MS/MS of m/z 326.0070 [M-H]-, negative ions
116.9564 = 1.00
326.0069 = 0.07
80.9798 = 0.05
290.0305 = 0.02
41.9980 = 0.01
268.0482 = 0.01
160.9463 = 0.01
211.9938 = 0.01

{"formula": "C14H14ClNO2S2", "fragments": "116.9564 C4H2ClS-; 80.9798 C4HS-", "smiles": "O=C(NC1(c2cccs2)CCOCC1)c1ccc(Cl)s1", "instrument": "Orbitrap ID-X", "collision_energy": "NCE 30%"}
